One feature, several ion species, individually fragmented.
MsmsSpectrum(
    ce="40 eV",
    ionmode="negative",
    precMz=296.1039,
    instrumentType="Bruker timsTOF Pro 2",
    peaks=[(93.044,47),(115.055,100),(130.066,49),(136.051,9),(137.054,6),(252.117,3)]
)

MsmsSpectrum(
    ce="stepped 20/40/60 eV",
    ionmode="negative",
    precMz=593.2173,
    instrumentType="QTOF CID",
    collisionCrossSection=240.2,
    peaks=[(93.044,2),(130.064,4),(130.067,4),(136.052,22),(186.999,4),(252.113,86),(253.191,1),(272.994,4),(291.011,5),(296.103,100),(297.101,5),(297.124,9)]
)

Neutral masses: 297.1112 from 296.1039 as [M-H]-; 297.1123 from 593.2173 as [2M-H]-.
Assigned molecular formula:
C16H15N3O3
Major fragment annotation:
from the [2M-H]- precursor, 296.103 C16H14N3O3-, 252.113 C15H14N3O-, 136.052 C6H6N3O-, 130.067 C9H8N-
Best-matching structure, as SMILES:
Cc1cnc(C(=O)NC2CC(C(=O)O)c3ccccc32)cn1
